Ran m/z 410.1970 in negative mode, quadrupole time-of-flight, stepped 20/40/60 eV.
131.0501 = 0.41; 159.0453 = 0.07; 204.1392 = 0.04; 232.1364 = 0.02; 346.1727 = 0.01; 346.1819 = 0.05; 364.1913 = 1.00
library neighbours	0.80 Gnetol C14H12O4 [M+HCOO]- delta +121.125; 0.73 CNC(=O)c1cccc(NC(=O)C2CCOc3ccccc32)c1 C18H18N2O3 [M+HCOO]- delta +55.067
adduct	[M+HCOO]-
formula	C23H27NO3
precursor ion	C24H28NO5-
fragments	364.1913 C23H26NO3-; 346.1819 C23H24NO2-; 204.1392 C13H18NO-; 159.0453 C10H7O2-; 131.0501 C9H7O-
rdbe	11
smiles	O=C(N1CCC(CCc2ccc(O)cc2)CC1)C1(O)Cc2ccccc2C1
name	2-{4-[2-(4-hydroxyphenyl)ethyl]piperidine-1-carbonyl}-2,3-dihydro-1H-inden-2-ol
